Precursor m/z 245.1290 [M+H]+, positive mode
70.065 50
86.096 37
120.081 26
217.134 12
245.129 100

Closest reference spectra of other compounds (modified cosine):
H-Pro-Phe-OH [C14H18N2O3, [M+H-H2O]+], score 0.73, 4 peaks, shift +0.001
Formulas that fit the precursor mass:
C7H16N8S (-0.6 ppm), C6H18ClFN6O (+1.1 ppm), C14H16N2O2 (+2.2 ppm); 7 CHNOPSFCl formulas within 5 ppm
Elemental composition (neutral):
C14H16N2O2
Label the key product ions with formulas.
217.134 C13H17N2O+, 120.081 C8H10N+, 70.065 C4H8N+
Please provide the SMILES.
O=C1NC(Cc2ccccc2)C(=O)N2CCCC12
Which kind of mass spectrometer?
Orbitrap ID-X
Energy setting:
NCE 20
